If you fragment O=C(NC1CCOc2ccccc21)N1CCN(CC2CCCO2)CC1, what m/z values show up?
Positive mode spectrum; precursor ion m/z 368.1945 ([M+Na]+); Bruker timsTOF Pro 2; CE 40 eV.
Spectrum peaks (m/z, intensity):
>30% at m/z 193.132,368.194.
5-30% at m/z 123.024,141.103,198.051.
Collision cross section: 175.4
